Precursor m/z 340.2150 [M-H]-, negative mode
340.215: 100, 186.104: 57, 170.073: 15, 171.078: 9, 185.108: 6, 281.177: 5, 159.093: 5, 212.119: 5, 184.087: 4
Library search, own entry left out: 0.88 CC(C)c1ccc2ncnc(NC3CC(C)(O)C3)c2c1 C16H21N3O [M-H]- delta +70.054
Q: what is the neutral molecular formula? C19H27N5O
What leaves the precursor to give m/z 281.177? C2H5NO
What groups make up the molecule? amide, tertiary amine, benzene ring, piperidine, pyrimidine
Canonical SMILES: CNC(=O)CN1CCC(Nc2ncnc3ccc(C(C)C)cc23)CC1
Which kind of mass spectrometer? Bruker timsTOF Pro 2
Energy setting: stepped 20/40/60 eV
Collision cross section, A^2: 196.6
